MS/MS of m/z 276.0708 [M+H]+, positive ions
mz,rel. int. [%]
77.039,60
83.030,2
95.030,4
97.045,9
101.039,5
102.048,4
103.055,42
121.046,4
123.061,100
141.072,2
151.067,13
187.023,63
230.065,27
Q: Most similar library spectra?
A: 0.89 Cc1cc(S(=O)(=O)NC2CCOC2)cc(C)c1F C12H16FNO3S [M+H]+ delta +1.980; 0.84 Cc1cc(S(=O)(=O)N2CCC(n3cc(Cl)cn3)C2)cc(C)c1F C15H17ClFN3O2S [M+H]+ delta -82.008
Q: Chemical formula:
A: C11H14FNO4S
Q: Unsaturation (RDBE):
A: 5
Q: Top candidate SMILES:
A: Cc1cc(S(=O)(=O)N(C)CC(=O)O)cc(C)c1F
Q: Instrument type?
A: Bruker timsTOF Pro 2
Q: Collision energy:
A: stepped 20/40/60 eV
Q: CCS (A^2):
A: 169.4
